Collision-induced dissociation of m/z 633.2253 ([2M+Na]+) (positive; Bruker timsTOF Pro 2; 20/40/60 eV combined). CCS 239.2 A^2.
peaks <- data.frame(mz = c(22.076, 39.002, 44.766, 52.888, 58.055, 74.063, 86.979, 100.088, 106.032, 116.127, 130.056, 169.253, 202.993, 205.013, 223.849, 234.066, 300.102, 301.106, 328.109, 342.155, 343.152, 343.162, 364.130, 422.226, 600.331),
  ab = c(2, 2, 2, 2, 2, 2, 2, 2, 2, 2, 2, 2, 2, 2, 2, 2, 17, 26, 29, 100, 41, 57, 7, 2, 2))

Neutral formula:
C15H16FN3O3
Compute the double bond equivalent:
9
What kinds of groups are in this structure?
amide; benzene ring; aryl fluoride
Structure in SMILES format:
CC(NC(=O)c1noc(-c2ccc(F)cc2)n1)C1CCOC1
